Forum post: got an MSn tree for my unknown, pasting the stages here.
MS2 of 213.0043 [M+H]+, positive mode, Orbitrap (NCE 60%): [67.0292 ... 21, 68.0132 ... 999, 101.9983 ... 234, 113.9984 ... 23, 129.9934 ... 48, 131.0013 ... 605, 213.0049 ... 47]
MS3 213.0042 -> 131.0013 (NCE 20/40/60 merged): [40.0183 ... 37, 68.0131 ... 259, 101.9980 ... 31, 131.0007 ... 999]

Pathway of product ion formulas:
C6H5ClF3N2O+ -(C2HF3)-> C4H4ClN2O+
1. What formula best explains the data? C6H4ClF3N2O
2. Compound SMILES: C(Oc1cnnc(Cl)c1)C(F)(F)F
